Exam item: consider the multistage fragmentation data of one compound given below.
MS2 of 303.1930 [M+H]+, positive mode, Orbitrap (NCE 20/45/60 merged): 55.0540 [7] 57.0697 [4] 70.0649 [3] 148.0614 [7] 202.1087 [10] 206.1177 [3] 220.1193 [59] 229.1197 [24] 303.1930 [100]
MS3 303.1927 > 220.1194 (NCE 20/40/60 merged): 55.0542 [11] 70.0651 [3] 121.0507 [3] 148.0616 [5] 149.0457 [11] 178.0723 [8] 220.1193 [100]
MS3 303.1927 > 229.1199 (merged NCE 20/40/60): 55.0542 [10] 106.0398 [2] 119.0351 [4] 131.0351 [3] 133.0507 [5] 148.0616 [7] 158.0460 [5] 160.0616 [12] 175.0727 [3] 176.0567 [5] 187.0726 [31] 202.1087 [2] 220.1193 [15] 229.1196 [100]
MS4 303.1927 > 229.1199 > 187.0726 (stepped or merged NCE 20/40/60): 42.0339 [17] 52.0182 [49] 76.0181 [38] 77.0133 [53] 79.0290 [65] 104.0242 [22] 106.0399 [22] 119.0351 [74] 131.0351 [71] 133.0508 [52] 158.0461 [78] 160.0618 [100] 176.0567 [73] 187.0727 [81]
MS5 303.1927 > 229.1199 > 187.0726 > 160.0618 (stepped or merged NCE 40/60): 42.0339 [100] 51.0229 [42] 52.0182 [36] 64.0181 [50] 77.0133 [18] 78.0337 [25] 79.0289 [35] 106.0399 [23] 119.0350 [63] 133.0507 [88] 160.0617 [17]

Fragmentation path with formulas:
C15H23N6O+ -(C5H9N)-> C10H14N5O+
C15H23N6O+ -(C4H10O)-> C11H13N6+ -(C3H6)-> C8H7N6+ -(CHN)-> C7H6N5+
Composition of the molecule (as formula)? C15H22N6O. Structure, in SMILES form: CC(C)CNC(=O)c1nc(N2CCCC2)c2cnn(C)c2n1.
